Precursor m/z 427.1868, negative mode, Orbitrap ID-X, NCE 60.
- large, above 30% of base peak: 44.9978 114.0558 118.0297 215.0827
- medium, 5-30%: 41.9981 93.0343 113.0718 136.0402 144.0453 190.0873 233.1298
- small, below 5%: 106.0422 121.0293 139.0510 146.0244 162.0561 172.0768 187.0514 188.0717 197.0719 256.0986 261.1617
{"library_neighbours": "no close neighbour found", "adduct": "[M+HCOO]-", "formula": "C22H26N2O4", "fragments": "233.1298 C13H17N2O2-, 215.0827 C12H11N2O2-, 144.0453 C9H6NO-, 136.0402 C7H6NO2-, 118.0297 C7H4NO-, 113.0718 C5H9N2O-, 93.0343 C6H5O-, 41.9981 CNO-", "smiles": "CCOc1ccccc1C(=O)N1CCCC1C(=O)NCCc1ccc(O)cc1"}
